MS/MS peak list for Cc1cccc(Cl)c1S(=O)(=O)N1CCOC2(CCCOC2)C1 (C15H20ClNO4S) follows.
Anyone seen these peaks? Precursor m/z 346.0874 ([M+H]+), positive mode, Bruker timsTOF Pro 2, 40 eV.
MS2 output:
faint at m/z 89.039 [C7H5+]; 98.061 [C5H8NO+]; 153.022.
moderate at m/z 97.066 [C6H9O+]; 188.979 [C7H6ClO2S+].
intense at m/z 125.016 [C7H6Cl+].
Collision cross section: 166.4
